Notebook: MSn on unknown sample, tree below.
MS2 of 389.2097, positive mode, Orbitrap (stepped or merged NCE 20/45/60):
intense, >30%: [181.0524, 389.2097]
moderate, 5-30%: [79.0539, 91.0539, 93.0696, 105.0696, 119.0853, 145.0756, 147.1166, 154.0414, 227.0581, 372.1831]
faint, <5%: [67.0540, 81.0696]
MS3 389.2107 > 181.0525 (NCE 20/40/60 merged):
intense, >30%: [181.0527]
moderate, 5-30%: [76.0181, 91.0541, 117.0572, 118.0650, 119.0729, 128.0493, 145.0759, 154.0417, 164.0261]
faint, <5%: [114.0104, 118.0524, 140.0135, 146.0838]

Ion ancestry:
C21H30ClN4O+ -(C12H20N2O)-> C9H10ClN2+
Identify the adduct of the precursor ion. [M+H]+. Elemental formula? C21H29ClN4O. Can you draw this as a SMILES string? N1(C(=O)c2ccc(Cl)c(N3CCCC3)n2)CCCCC12CC1CCC(C2)N1.
